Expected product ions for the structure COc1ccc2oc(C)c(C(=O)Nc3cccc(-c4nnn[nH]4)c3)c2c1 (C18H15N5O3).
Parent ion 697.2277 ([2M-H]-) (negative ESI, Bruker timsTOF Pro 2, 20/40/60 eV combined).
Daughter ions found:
       m/z    rel_int      label
   103.043       0.04     C7H5N-
   292.099       0.20
   320.105       0.10
   348.111       1.00 C18H14N5O3-
